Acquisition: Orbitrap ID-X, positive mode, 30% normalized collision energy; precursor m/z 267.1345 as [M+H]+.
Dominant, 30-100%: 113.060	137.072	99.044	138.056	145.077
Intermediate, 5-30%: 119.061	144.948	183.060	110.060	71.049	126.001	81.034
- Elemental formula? C13H18N2O4
- 2D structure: COCC(C)(CC(=O)O)NC(=O)c1cccc(C)n1
